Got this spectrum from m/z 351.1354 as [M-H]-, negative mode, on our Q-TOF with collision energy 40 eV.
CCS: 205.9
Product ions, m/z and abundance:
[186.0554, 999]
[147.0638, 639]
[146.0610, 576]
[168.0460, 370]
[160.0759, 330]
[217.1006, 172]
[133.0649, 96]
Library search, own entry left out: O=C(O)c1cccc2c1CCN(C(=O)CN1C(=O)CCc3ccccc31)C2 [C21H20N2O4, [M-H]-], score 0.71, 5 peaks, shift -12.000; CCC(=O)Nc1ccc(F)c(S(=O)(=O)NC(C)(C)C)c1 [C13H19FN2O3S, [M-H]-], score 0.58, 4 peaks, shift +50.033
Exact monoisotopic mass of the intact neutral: 352.1423
Possible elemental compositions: C20H20N2O4 (+1.0 ppm), C12H24F4N2O3S (-4.8 ppm), C20H23ClF2O (+6.0 ppm); 76 CHNOPSFCl formulas within 10 ppm
Formula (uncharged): C20H20N2O4
Which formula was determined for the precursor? C20H19N2O4-
Q: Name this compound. 4-{[N-methyl-2-(2-oxo-1,2,3,4-tetrahydroquinolin-1-yl)acetamido]methyl}benzoic acid
Inferred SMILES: CN(Cc1ccc(C(=O)O)cc1)C(=O)CN1C(=O)CCc2ccccc21
